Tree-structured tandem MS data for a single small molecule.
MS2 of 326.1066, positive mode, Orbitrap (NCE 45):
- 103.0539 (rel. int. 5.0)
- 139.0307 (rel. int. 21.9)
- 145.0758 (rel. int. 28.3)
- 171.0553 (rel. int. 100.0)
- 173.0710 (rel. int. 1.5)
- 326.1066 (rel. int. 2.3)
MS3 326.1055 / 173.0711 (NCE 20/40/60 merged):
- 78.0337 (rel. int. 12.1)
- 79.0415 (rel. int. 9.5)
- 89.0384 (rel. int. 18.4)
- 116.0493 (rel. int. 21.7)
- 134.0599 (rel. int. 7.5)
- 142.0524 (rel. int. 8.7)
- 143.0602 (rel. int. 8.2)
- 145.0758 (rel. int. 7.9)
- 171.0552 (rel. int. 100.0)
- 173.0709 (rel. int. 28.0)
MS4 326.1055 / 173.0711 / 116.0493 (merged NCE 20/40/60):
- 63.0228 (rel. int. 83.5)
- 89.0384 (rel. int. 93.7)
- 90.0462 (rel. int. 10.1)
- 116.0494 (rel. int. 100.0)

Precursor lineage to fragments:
C18H17ClN3O+, minus C8H8ClN gives C10H9N2O+, minus C2H3NO gives C8H6N+
Precursor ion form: [M+H]+
Which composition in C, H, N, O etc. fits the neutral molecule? C18H16ClN3O
Q: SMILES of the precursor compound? O=C(NCCc1ccc(Cl)cc1)c1cccn1-c1cccnc1
What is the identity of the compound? N-[2-(4-CHLOROPHENYL)ETHYL]-1-(PYRIDIN-3-YL)-1H-PYRROLE-2-CARBOXAMIDE
